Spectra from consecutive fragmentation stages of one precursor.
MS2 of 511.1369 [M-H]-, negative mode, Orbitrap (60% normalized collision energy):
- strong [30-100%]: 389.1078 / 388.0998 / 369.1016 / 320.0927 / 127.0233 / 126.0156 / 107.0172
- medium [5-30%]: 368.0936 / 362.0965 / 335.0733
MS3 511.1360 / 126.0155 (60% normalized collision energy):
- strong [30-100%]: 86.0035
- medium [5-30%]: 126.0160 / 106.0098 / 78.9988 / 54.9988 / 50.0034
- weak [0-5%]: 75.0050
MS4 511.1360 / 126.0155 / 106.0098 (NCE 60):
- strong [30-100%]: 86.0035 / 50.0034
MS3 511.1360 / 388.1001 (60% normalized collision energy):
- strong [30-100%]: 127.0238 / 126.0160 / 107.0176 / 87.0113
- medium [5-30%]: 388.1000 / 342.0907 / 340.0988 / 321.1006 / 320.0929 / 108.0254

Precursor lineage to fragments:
C24H21F2N6O3S-, minus C18H19N5O3S gives C6H2F2N-, minus FH gives C6HFN-
What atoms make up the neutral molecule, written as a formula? C24H22F2N6O3S. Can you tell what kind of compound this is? Organooxygen compounds / Carbonyl compounds. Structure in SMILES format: CCN(C)S(=O)(=O)Nc1ccc(F)c(C(=O)c2c[nH]c3ncc(-c4cnc(C5CC5)nc4)cc23)c1F.
